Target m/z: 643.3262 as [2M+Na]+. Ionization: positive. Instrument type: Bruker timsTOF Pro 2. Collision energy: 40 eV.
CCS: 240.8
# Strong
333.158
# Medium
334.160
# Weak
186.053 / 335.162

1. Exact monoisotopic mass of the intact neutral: 310.1681
2. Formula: C19H22N2O2
3. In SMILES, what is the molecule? CC1Cc2ccccc2CN1C(=O)NCc1cccc(CO)c1
